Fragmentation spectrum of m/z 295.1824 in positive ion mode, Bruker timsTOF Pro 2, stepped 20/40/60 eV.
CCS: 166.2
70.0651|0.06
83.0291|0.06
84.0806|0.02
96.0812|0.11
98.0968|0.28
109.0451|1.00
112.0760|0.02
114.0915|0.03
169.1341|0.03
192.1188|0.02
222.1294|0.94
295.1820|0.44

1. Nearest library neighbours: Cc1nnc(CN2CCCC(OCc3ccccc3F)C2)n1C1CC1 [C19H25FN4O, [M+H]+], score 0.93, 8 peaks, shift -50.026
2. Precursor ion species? [M+H]+
3. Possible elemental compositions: C16H23FN2O2 (+2.6 ppm), C15H28ClFO2 (-3.6 ppm), C11H24ClFN6 (+5.5 ppm), C9H20F2N8O (+7.9 ppm); 14 CHNOPSFCl formulas within 10 ppm
4. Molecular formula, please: C16H23FN2O2
5. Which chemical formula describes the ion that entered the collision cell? C16H24FN2O2+
6. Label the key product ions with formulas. 222.1294 C13H17FNO+; 109.0451 C7H6F+; 98.0968 C6H12N+; 96.0812 C6H10N+; 70.0651 C4H8N+
7. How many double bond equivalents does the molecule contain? 6
8. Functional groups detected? amide, tertiary amine, benzene ring, piperidine, aryl fluoride
9. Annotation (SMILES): CNC(=O)CCN1CCCC(OCc2ccccc2F)C1
